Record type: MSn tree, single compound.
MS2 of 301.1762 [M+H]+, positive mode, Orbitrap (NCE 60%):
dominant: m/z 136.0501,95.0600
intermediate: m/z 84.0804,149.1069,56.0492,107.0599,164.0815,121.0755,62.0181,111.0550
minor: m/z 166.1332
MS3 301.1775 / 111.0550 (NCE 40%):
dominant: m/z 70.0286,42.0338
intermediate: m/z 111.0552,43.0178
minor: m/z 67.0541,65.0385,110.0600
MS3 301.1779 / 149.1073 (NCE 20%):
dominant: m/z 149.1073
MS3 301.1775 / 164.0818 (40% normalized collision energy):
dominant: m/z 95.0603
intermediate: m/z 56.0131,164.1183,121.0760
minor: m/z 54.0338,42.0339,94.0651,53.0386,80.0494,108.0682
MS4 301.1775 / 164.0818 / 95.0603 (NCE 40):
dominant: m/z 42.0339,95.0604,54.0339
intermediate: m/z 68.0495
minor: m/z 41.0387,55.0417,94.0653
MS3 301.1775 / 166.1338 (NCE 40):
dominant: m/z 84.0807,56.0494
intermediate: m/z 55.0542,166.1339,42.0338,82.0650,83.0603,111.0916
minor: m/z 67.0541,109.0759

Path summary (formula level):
C15H21N6O+, minus C10H14N4 gives C5H7N2O+
C15H21N6O+, minus C6H8N4O gives C9H13N2+
C15H21N6O+, minus C7H11N3 gives C8H10N3O+, minus C3H3NO gives C5H7N2+
C15H21N6O+, minus C6H5N3O gives C9H16N3+
{"formula": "C15H20N6O", "smiles": "Cc1nccc(NC(=O)N2CCC(c3cnn(C)c3)CC2)n1"}
